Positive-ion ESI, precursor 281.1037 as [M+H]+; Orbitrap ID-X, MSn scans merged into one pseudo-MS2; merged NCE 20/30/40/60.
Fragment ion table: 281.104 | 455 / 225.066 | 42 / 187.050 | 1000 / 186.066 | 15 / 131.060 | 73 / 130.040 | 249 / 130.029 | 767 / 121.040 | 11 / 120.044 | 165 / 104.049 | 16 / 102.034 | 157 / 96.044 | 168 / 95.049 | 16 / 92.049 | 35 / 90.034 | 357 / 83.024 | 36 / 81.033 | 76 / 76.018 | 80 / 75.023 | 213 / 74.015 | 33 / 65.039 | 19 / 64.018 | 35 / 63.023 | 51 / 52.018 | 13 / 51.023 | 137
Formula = C15H12N4O2
Fragments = 187.050 C10H7N2O2+, 131.060 C8H7N2+, 130.029 C8H4NO+, 120.044 C7H6NO+, 102.034 C7H4N+, 90.034 C6H4N+, 76.018 C5H2N+, 75.023 C6H3+
Rdbe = 12
Groups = amide, benzene ring, pyridine
Smiles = Cc1noc(-c2ccccc2C(=O)Nc2ccncc2)n1
